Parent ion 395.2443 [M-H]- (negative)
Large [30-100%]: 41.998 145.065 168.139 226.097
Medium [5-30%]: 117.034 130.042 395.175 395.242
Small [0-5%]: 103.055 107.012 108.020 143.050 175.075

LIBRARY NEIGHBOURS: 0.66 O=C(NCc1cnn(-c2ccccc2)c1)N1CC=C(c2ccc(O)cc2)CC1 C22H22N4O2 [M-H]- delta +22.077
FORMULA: C23H32N4O2
DIAGNOSTIC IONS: 41.998 = cyanate
SMILES: CC(C)C1CCC(C(=O)NC(Cc2ccccc2)C(=O)Nc2cnn(C)c2)CC1
INSTRUMENT: Orbitrap ID-X, MSn scans merged into one pseudo-MS2
COLLISION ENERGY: NCE 20/40/45/60 merged
